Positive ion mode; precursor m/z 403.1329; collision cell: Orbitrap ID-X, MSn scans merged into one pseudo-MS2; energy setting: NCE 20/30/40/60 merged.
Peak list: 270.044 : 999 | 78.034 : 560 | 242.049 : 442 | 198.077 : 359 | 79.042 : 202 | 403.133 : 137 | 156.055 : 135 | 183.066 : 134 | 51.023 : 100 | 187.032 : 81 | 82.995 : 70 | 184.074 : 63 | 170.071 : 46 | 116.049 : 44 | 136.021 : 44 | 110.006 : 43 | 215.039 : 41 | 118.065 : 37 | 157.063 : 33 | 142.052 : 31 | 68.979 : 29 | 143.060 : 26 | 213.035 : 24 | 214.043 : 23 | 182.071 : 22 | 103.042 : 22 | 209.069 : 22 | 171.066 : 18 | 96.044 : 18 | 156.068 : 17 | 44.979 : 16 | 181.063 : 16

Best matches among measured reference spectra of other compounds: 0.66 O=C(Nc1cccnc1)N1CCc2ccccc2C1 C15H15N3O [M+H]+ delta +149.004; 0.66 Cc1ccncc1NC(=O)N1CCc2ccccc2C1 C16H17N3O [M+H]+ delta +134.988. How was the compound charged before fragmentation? [M+H]+. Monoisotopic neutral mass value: 402.1263. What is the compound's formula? C21H18N6OS. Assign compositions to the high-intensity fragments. 270.044 C12H8N5OS+; 242.049 C11H8N5S+; 198.077 C10H8N5+; 136.021 C7H6NS+; 116.049 C8H6N+; 110.006 C5H4NS+; 79.042 C5H5N+; 78.034 C5H4N+. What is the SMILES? O=C(CSc1nnc2ccc(-c3cccnc3)nn12)N1CCCc2ccccc21.
